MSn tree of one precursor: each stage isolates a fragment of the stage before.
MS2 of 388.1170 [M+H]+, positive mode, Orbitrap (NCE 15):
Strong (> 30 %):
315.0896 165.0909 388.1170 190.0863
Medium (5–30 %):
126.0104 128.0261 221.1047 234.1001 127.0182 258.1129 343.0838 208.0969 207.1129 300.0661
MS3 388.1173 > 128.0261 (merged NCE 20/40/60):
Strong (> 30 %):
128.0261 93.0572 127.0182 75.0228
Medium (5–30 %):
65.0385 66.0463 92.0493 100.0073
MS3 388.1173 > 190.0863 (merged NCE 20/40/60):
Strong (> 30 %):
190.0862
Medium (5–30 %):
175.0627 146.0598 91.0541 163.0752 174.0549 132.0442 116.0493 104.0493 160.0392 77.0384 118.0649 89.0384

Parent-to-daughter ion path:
C18H19ClN5O3+ -(C7H7ClN4O)-> C11H12NO2+
formula: C18H18ClN5O3
smiles: COc1ccc(CCNC(=O)c2nnn(-c3ccc(Cl)cc3)n2)cc1OC
